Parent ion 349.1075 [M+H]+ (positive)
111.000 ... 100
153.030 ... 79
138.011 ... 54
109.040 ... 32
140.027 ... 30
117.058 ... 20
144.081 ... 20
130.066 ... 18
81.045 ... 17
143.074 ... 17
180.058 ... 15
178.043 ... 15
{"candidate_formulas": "C13H26ClFO3S2 (+1.8 ppm), C16H17ClN4O3 (+3.8 ppm), C14H16F4N4S (-8.5 ppm), C12H23F2O5PS (+8.7 ppm), C10H22ClFN4O4S (-9.2 ppm); 106 CHNOPSFCl formulas within 10 ppm", "formula": "C16H17ClN4O3", "fragments": "153.030 C6H5N2O3+, 140.027 C7H7ClN+, 138.011 C7H5ClN+, 111.000 C6H4Cl+, 109.040 C5H5N2O+", "smiles": "Cn1nc(C(=O)O)cc1C(=O)NC1CCN(c2cccc(Cl)c2)C1", "instrument": "Bruker timsTOF Pro 2", "collision_energy": "60 eV", "ccs": "189.2"}
